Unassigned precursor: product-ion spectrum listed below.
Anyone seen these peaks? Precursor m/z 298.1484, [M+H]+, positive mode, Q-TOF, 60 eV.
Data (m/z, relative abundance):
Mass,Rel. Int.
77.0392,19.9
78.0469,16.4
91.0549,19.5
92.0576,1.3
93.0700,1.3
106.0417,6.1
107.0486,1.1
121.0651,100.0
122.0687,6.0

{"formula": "C15H23NO3S", "groups": "methoxy; secondary amine; benzene ring", "smiles": "COc1ccc(CNC2CCCCC2S(C)(=O)=O)cc1", "name": "2-methanesulfonyl-N-[(4-methoxyphenyl)methyl]cyclohexan-1-amine"}
